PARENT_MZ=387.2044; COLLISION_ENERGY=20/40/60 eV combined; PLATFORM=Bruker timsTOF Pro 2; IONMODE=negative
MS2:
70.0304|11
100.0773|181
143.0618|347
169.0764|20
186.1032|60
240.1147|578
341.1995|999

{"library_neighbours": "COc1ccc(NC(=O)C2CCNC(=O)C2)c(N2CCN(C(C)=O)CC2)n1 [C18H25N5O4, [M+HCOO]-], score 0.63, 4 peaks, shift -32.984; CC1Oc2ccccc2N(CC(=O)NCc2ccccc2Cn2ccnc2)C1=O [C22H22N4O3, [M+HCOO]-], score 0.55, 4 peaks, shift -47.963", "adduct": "[M+HCOO]-", "neutral_mass": "342.2056", "formula": "C19H26N4O2", "fragments": "341.1995 C19H25N4O2-, 240.1147 C14H14N3O-, 186.1032 C11H12N3-, 143.0618 C9H7N2-, 100.0773 C5H10NO-", "smiles": "CC(C)(C)C(=O)NCCC(=O)NCCNc1ccc2ccccc2n1"}
